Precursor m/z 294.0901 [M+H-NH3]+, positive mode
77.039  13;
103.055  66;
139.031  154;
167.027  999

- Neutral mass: 310.1084
- Based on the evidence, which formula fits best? C15H19ClN2O3
- What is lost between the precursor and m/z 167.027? C6H9NO2
- What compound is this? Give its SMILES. Cc1cc(Cl)c(C(=O)N2CCOC(C)C2C(N)=O)cc1C
- Instrument: Bruker timsTOF Pro 2
- CE: 40 eV
- Collision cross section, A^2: 161.5
